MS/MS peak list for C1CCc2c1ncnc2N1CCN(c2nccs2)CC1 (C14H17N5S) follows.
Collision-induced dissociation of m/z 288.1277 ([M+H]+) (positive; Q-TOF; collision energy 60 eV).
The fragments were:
80.050 ... 42, 82.065 ... 35, 92.049 ... 26, 100.022 ... 60, 107.061 ... 80, 108.081 ... 26, 109.076 ... 41, 111.001 ... 83, 119.061 ... 47, 121.076 ... 30, 125.017 ... 26, 127.033 ... 32, 133.077 ... 45, 134.072 ... 55, 134.083 ... 28, 135.092 ... 90, 138.025 ... 28, 146.072 ... 32, 153.048 ... 92, 162.103 ... 100
